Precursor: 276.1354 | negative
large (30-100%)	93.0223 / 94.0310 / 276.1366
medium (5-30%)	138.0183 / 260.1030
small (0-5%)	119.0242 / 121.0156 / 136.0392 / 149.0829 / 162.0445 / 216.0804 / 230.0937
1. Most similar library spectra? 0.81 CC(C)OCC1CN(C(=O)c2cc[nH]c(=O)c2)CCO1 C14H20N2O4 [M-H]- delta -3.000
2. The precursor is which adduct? [M-H]-
3. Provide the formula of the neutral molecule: C14H19N3O3
4. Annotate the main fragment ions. 260.1030 C13H14N3O3-, 94.0310 C5H4NO-, 93.0223 C5H3NO-
5. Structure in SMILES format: CN1CCC2OCCN(C(=O)c3cncc(O)c3)C2C1
6. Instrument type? Bruker timsTOF Pro 2
7. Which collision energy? 40 eV
8. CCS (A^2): 171.2
